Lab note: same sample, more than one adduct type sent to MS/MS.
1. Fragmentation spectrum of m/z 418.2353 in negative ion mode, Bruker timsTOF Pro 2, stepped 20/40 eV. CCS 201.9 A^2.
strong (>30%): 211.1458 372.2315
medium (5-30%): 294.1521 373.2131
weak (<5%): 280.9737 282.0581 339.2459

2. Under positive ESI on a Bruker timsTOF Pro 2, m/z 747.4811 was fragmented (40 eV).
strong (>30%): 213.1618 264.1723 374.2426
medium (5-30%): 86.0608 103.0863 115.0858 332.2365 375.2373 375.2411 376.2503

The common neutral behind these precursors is 373.2371 from 418.2353 as [M+HCOO]-; 373.2369 from 747.4811 as [2M+H]+.
formula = C21H31N3O3
fragments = from the [2M+H]+ precursor, 374.2426 C21H32N3O3+, 264.1723 C14H22N3O2+, 115.0858 C5H11N2O+, 86.0608 C4H8NO+
smiles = CC(=O)N1CCN(C(=O)NCCCc2ccccc2)CCC12CCOCC2
